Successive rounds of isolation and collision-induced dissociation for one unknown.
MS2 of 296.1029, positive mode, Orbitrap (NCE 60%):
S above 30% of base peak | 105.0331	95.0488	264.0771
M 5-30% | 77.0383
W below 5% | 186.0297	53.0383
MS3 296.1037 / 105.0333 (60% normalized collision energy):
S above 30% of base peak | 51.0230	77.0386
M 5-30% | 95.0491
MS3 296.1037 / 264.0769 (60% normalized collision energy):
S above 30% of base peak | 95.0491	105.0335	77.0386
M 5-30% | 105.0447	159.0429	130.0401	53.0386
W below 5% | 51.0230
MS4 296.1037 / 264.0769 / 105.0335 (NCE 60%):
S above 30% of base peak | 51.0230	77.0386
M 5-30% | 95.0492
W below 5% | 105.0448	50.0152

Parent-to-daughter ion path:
C16H14N3O3+, minus C9H9N3O2 gives C7H5O+
C16H14N3O3+, minus CH4O gives C15H10N3O2+, minus C8H5N3O gives C7H5O+
Which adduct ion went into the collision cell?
[M+H]+
Formula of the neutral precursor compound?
C16H13N3O3
What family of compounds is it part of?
Benzenoids > Benzene and substituted derivatives > Benzophenones
Identify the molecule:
mebendazole
Any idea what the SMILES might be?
COC(=O)Nc1nc2ccc(C(=O)c3ccccc3)cc2[nH]1
